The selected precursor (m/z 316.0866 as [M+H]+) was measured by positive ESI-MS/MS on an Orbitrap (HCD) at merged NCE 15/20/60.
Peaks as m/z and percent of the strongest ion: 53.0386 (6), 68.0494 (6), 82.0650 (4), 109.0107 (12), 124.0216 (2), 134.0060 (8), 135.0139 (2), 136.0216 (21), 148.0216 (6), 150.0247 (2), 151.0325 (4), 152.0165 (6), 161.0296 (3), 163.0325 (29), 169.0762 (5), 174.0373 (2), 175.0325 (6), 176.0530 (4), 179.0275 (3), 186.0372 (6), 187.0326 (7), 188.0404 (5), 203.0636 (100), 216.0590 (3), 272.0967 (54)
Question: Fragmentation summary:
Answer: 272.0967 C13H14N5S+; 203.0636 C11H11N2S+; 163.0325 C8H7N2S+
Question: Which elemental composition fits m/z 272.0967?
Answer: C13H14N5S+
Question: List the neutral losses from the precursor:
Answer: CO2 (carbon dioxide) to 272.0967
Question: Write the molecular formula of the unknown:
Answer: C14H13N5O2S
Question: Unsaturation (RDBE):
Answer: 11
Question: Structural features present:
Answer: carboxylic acid, benzene ring, pyrrolidine, thiazole
Question: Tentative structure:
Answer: c12ccccc1nc(N1CCC(n3cc(C(=O)O)nn3)C1)s2
